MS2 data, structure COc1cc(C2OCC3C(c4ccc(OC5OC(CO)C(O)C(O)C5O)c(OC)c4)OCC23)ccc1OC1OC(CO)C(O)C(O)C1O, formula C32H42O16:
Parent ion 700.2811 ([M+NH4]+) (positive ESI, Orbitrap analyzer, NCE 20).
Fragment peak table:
#1 235.0970 100 = C13H15O4+
#2 175.0758 48 = C11H11O2+
#3 205.0864 44 = C12H13O3+
#4 341.1390 30 = C20H21O5+
#5 145.0497 29 = C6H9O4+
#6 137.0599 23 = C8H9O2+
#7 85.0284 14 = C4H5O2+
#8 127.0390 10 = C6H7O3+
#9 187.0757 9 = C12H11O2+
#10 323.1286 9 = C20H19O4+
#11 163.0604 8 = C6H11O5+
#12 189.0916 5 = C12H13O2+
